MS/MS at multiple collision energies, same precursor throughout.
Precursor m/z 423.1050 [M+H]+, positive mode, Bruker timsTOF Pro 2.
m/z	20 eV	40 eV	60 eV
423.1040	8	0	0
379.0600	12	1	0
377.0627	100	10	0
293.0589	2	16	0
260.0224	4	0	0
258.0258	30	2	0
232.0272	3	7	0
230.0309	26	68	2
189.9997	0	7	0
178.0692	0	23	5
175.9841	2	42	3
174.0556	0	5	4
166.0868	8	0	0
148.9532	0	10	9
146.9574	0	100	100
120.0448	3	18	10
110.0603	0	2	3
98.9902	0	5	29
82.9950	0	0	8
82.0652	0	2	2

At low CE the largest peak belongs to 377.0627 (C17H17N2O4S2+); by high CE, 146.9574 (C4H3O2S2+) is largest.
FRAGMENTS: 377.0627 C17H17N2O4S2+, 293.0589 C13H13N2O4S+, 258.0258 C10H12NO3S2+, 230.0309 C9H12NO2S2+, 175.9841 C5H6NO2S2+, 146.9574 C4H3O2S2+, 120.0448 C7H6NO+
FORMULA: C19H22N2O5S2
SMILES: C1C(C(=O)Nc2ccccc2C(=O)OCC)CCCN1S(=O)(=O)c1cccs1
